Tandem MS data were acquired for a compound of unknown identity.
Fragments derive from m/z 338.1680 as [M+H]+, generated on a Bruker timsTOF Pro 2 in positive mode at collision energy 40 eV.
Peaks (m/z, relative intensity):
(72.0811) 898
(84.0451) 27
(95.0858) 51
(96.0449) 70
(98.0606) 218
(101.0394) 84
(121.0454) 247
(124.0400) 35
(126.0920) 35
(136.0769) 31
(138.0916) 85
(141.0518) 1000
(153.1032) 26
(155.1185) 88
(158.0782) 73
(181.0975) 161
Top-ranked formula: C17H21F2N3O2. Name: 3-[(1-cyclopropyl-5-oxopyrrolidin-3-yl)methyl]-1-[2-(2,5-difluorophenyl)ethyl]urea. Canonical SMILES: C1C(=O)N(C2CC2)CC1CNC(=O)NCCc1cc(F)ccc1F.
